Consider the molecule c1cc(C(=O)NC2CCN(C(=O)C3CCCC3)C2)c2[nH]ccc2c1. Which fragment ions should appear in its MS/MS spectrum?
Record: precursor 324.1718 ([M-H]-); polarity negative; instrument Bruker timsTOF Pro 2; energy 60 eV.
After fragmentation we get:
116.051(100); 141.046(39); 114.036(11); 159.056(5); 158.061(4); 112.076(3)
